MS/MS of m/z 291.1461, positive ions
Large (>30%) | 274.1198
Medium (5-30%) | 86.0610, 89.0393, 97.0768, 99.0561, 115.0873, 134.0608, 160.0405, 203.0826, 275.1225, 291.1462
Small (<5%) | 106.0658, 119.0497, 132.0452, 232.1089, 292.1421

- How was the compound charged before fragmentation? [M+H]+
- Determine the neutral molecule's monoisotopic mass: 290.1379
- Neutral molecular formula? C14H18N4O3
- Structure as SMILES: NC(=O)c1cccc(CNC(=O)N2CCNC(=O)CC2)c1
- Which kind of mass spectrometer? Bruker timsTOF Pro 2
- Energy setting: stepped 20/40/60 eV
